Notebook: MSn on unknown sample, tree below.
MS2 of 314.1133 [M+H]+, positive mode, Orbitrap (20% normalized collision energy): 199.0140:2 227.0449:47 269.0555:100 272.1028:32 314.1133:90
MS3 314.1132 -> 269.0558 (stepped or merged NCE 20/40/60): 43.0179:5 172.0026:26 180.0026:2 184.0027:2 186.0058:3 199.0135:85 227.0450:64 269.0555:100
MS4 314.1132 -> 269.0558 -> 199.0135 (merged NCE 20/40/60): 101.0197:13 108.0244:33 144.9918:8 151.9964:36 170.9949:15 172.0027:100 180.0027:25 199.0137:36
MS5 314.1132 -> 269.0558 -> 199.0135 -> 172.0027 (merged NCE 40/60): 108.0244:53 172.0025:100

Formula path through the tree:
C14H18F2N3OS+ -(C2H7N)-> C12H11F2N2OS+ -(C4H6O)-> C8H5F2N2S+ -(CHN)-> C7H4F2NS+
Formula	C14H17F2N3OS
Smiles	CC(=O)N(CCCN(C)C)c1nc2c(F)cc(F)cc2s1
